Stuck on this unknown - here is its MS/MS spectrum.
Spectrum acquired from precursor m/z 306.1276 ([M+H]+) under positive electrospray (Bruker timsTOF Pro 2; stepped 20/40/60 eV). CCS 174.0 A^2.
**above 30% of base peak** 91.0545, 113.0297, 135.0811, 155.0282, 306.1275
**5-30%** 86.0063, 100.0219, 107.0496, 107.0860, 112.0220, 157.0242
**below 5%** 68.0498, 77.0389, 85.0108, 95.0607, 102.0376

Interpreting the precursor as [M+H]+ gives M = 306.1276 - 1.0073, i.e. 305.1203 Da.
Mass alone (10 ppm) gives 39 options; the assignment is C15H19N3O2S, error +1.7 ppm, RDBE 8.
Candidate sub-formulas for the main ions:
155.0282 C6H7N2OS+, loss of C9H13NO
135.0811 C9H11O+, loss of C6H9N3OS
113.0297 C5H7NS+, loss of C10H13N2O2
112.0220 C5H6NS+, loss of C10H14N2O2
107.0860 C8H11+, loss of C7H9N3O2S
100.0219 C4H6NS+, loss of C11H14N2O2
91.0545 C7H7+, loss of C8H13N3O2S; benzyl/tropylium
Hence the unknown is CCOc1ccccc1CNC(=O)NCc1scnc1C, corresponding to C15H19N3O2S.
